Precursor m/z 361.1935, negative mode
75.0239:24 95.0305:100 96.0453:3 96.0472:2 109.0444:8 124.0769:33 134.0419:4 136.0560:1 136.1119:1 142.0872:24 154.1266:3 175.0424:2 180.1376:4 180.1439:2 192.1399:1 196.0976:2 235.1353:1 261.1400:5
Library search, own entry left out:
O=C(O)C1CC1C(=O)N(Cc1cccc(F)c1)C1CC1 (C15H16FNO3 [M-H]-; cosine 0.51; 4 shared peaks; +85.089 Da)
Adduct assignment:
[M-H]-
Mass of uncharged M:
362.2006
Possible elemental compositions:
C20H27FN2O3 (+0.6 ppm), C17H31ClF4O (+2.3 ppm), C18H24F2N6 (-6.3 ppm), C12H28F2N4O6 (+8.5 ppm), C17H31ClN2O4 (+9.8 ppm); 40 CHNOPSFCl formulas within 10 ppm
Based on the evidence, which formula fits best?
C20H27FN2O3
Which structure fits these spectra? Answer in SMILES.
O=C(O)C1CCC(NC(=O)C2CCCN(Cc3cccc(F)c3)C2)CC1
Instrument:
Bruker timsTOF Pro 2
Which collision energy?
60 eV
CCS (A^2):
188.1
